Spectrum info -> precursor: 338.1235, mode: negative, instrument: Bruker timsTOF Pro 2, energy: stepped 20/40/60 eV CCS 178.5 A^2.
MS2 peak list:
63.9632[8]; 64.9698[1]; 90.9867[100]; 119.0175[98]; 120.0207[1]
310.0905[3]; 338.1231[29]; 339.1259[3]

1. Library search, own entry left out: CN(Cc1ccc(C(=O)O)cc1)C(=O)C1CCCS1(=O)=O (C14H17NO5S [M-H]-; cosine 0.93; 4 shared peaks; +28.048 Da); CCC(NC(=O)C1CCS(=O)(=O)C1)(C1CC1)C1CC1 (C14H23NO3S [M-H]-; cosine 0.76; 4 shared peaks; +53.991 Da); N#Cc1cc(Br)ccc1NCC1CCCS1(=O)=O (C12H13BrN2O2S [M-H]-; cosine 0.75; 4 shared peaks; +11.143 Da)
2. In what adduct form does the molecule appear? [M-H]-
3. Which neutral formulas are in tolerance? C17H22FNO3S (+1.0 ppm), C10H22FN7OS2 (-1.0 ppm), C14H23F2NO4S (-2.4 ppm), C12H22F5NO2S (+4.8 ppm), C10H23ClN7O2P (-9.3 ppm); 50 CHNOPSFCl formulas within 10 ppm
4. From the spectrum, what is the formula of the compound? C17H22FNO3S
5. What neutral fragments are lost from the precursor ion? C2H4 (ethylene) to 310.0905
6. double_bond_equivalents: 7
7. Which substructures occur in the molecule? amide, sulfone, benzene ring, aryl fluoride
8. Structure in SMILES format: O=C(NCC1(c2ccc(F)cc2)CCCC1)C1CCCS1(=O)=O
